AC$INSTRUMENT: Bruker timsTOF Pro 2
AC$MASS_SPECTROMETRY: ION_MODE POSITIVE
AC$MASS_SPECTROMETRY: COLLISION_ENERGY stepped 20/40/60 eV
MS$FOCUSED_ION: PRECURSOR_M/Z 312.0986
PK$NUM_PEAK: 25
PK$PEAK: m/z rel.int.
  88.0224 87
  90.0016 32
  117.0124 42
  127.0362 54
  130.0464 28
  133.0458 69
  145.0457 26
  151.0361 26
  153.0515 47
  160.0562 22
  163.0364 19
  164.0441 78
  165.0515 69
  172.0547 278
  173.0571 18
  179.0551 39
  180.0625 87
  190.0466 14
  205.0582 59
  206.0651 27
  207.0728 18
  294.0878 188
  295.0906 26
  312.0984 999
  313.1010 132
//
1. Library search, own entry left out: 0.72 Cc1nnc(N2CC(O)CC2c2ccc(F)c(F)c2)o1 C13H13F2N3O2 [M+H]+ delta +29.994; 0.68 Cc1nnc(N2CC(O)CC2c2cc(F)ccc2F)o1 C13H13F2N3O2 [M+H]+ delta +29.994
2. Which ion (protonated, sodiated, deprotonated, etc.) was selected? [M+H]+
3. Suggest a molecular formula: C14H15F2N3OS
4. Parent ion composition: C14H16F2N3OS+
5. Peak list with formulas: 294.0878 C14H14F2N3S+, 180.0625 C10H8F2N+, 172.0547 C6H10N3OS+
6. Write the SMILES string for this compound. CCc1nsc(N2CC(O)CC2c2ccc(F)c(F)c2)n1
7. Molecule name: 5-(3,4-difluorophenyl)-1-(3-ethyl-1,2,4-thiadiazol-5-yl)pyrrolidin-3-ol
